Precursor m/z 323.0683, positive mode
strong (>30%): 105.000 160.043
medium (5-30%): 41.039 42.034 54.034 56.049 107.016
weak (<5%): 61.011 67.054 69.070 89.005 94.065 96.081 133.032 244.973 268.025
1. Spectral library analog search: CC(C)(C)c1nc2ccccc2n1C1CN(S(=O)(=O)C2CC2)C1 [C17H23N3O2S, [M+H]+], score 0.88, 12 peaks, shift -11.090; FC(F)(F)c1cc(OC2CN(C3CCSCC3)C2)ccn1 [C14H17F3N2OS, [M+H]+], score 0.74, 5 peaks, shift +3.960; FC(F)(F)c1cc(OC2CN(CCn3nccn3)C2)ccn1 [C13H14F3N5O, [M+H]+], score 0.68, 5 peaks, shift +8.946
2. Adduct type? [M+H]+
3. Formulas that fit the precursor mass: C8H19ClN2O7S (+2.7 ppm), C14H11FN2O6 (+2.8 ppm), C12H16F2N2O2S2 (-3.4 ppm), C12H13F3N2O3S (+3.5 ppm), C10H10F4N6S (-4.2 ppm); 46 CHNOPSFCl formulas within 5 ppm
4. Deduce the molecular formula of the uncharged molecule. C12H13F3N2O3S
5. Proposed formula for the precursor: C12H14F3N2O3S+
6. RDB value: 6
7. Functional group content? sulfonamide; pyridine; trifluoromethyl
8. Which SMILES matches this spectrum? O=S(=O)(C1CC1)N1CC(Oc2ccnc(C(F)(F)F)c2)C1
9. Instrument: Orbitrap ID-X
10. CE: 30% (normalized)
